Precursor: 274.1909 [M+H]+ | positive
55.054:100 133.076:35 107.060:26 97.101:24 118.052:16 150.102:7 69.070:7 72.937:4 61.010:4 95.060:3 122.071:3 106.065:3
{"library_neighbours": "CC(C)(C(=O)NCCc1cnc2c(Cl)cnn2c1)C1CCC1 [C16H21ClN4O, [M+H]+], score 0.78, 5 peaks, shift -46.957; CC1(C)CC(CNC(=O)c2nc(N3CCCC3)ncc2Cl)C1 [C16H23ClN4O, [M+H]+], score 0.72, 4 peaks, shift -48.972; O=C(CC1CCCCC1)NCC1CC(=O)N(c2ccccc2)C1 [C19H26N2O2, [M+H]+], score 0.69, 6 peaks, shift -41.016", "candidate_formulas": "C16H23N3O (-1.8 ppm), C11H23F4N3 (+3.0 ppm), C9H20FN9 (+3.9 ppm)", "formula": "C16H23N3O", "groups": "amide; pyrimidine", "smiles": "C1CC(C(=O)NC2(c3ncccn3)CCC2)CC1(C)C", "instrument": "Orbitrap ID-X", "collision_energy": "NCE 60%"}
